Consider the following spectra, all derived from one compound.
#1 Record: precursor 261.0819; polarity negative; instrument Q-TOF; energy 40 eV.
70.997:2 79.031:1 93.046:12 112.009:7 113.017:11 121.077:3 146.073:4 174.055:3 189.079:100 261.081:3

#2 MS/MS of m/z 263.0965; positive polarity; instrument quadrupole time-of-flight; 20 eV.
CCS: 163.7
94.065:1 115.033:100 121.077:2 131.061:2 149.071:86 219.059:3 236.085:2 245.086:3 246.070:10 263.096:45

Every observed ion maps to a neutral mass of 262.0892 from 261.0819 as [M-H]-, 262.0892 from 263.0965 as [M+H]+.
Q: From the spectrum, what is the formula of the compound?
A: C12H14N4OS
Q: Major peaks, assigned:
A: from the [M+H]+ precursor, 246.070 C12H12N3OS+; 149.071 C8H9N2O+; 115.033 C4H7N2S+
Q: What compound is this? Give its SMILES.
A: Cc1csc(NC(=O)c2cncnc2C(C)C)n1
Q: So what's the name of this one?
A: N-(4-methyl-1,3-thiazol-2-yl)-4-(propan-2-yl)pyrimidine-5-carboxamide
